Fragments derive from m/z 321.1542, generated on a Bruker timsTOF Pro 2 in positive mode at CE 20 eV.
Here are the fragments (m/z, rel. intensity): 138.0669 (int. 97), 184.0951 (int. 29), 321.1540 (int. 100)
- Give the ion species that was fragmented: [M+H]+
- Formula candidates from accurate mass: C17H27Cl2F (-1.4 ppm), C13H19F3N4O2 (+2.9 ppm), C15H25FO4S (+3.6 ppm), C8H17F5N8 (-8.5 ppm); 34 CHNOPSFCl formulas within 10 ppm
- Molecular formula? C13H19F3N4O2
- Parent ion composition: C13H20F3N4O2+
- Peak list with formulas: 184.0951 C7H13F3NO+
- Top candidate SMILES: Cc1cc(NC(=O)N2CCCC(O)(C(F)(F)F)CC2)n(C)n1
